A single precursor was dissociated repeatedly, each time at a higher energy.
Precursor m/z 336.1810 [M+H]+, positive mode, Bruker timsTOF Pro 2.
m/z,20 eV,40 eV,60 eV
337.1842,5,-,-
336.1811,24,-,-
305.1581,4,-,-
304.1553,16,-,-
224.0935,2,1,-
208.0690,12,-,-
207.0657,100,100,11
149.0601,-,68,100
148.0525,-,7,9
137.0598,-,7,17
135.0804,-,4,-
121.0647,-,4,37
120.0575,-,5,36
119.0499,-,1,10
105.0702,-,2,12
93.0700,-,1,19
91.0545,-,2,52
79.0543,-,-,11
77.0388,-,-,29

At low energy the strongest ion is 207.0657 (C11H11O4+), but at high energy 149.0601 (C9H9O2+) outgrows it.
FRAGMENTS	304.1553 C17H22NO4+, 207.0657 C11H11O4+, 149.0601 C9H9O2+, 137.0598 C8H9O2+, 121.0647 C8H9O+, 120.0575 C8H8O+, 105.0702 C8H9+, 93.0700 C7H9+
FORMULA	C18H25NO5
SMILES	COC1CCCCC1NC(=O)c1cc(C)c(OCC(=O)O)c(C)c1
